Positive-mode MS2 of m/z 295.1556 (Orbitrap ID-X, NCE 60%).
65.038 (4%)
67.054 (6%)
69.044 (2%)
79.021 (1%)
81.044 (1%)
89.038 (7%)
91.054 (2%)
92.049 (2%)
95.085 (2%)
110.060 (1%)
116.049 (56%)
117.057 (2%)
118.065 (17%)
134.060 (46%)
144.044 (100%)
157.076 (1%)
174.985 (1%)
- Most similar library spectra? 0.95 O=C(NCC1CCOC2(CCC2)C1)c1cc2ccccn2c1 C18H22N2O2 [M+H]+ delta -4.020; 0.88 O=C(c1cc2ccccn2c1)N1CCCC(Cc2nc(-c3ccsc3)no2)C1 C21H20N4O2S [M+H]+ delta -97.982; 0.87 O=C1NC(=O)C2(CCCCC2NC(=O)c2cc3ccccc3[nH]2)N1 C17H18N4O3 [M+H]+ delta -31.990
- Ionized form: [M+H]+
- Formulas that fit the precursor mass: C9H20ClFN8 (-0.1 ppm), C17H18N4O (+0.9 ppm), C9H19F5N4O (+1.4 ppm), C13H23FO6 (+1.6 ppm), C9H22N6O3S (+3.1 ppm); 9 CHNOPSFCl formulas within 5 ppm
- Molecular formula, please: C17H18N4O
- Write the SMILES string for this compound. O=C(NC1CC(Cn2cccn2)C1)c1cc2ccccn2c1
